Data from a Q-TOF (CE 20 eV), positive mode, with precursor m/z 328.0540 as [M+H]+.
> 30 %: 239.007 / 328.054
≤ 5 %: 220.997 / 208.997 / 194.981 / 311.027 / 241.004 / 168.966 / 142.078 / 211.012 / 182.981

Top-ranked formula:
C14H18BrNO3
2D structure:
O=C(NCCO)C1(c2cccc(Br)c2)CCOCC1
Q: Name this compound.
4-(3-bromophenyl)-N-(2-hydroxyethyl)oxane-4-carboxamide
